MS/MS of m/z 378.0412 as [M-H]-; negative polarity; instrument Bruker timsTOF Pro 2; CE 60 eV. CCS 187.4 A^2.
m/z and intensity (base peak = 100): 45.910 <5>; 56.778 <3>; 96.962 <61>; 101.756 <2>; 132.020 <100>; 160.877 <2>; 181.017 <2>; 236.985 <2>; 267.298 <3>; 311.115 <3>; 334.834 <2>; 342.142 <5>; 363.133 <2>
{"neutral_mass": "379.0481", "formula": "C13H13ClF3N5OS", "groups": "amide; pyridine; trifluoromethyl; aryl chloride", "smiles": "n1nsc(C(=O)NCCNc2ncc(C(F)(F)F)cc2Cl)c1CC"}
